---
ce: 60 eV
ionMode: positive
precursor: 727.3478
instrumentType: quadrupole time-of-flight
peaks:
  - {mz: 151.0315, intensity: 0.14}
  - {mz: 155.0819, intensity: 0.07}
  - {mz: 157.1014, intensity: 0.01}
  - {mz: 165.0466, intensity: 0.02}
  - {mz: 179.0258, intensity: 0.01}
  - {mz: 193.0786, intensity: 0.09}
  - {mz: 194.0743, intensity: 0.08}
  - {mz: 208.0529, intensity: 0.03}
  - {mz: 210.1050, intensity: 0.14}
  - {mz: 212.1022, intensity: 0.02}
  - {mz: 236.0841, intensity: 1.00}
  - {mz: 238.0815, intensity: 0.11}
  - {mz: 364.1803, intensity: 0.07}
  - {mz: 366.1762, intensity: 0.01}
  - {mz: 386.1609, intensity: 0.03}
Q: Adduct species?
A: [2M+H]+
Q: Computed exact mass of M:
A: 363.1714
Q: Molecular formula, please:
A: C19H26ClN3O2
Q: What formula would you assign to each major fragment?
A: 236.0841 C13H15ClNO+; 210.1050 C12H17ClN+; 151.0315 C9H8Cl+
Q: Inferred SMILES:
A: CN1CC(CNC(=O)N2CCC(C)(c3cccc(Cl)c3)CC2)CC1=O
